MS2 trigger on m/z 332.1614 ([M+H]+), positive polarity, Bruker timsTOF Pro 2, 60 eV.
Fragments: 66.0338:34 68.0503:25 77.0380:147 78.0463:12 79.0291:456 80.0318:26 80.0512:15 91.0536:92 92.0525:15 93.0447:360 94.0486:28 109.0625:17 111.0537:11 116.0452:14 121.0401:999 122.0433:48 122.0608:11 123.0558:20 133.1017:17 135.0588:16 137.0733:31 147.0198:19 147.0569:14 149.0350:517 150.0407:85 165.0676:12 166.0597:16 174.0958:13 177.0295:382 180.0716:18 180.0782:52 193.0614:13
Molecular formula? C17H21N3O4. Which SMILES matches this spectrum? COC1CC(N(C)C(=O)c2cnc3c(c2)NC(=O)CO3)C12CCC2. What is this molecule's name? N-{3-methoxyspiro[3.3]heptan-1-yl}-N-methyl-2-oxo-1H,2H,3H-pyrido[2,3-b][1,4]oxazine-7-carboxamide.
